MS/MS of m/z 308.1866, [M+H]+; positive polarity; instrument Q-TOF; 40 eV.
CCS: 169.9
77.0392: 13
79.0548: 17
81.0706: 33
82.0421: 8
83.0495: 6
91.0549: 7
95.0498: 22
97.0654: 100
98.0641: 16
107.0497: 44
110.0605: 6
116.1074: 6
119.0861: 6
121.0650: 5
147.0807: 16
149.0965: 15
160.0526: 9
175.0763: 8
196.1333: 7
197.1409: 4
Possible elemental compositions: C10H25N7O2S (+0.9 ppm), C17H25NO4 (+3.1 ppm), C11H26N5O3P (+6.5 ppm); 15 CHNOPSFCl formulas within 10 ppm
Assigned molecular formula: C17H25NO4
Parent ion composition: C17H26NO4+
Candidate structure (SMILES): CC(C)(O)C(Oc1ccccc1)C(=O)NCC1CCCOC1
